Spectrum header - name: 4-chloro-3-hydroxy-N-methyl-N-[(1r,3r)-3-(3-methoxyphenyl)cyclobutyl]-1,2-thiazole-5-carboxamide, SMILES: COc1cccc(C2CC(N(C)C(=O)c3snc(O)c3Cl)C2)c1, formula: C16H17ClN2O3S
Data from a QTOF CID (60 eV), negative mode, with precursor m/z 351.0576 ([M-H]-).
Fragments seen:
Intense [30-100%]: 73.971 165.985 216.984. Moderate [5-30%]: 119.049 132.939 181.008 153.015. Faint [0-5%]: 154.018.
CCS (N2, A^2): 176.4
